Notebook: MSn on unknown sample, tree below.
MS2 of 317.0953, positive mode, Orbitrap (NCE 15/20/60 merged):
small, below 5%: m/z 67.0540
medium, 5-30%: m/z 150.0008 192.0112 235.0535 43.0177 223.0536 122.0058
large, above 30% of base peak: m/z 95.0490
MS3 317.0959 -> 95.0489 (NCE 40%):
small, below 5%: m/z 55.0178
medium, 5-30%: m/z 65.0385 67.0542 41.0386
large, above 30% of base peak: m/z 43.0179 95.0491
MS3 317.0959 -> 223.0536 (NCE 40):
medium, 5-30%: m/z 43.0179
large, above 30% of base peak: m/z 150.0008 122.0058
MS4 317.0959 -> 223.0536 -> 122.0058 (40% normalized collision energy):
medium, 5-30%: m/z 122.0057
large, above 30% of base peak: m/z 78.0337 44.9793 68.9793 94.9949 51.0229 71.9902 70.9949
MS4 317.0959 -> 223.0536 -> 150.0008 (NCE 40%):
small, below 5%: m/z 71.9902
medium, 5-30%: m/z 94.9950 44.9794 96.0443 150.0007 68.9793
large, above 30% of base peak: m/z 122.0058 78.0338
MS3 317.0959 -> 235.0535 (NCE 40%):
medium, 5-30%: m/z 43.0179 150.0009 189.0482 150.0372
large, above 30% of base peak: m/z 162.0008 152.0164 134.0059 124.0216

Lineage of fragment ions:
C16H17N2O3S+ -(C10H10N2O2S)-> C6H7O+
C16H17N2O3S+ -(C6H6O)-> C10H11N2O2S+ -(C4H7NO2)-> C6H4NS+
C16H17N2O3S+ -(C6H6O)-> C10H11N2O2S+ -(C3H7NO)-> C7H4NOS+
C16H17N2O3S+ -(C5H6O)-> C11H11N2O2S+
{"adduct": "[M+H]+", "formula": "C16H16N2O3S", "smiles": "Cc1onc(-c2cccs2)c1C(=O)N(C)Cc1ccc(C)o1"}
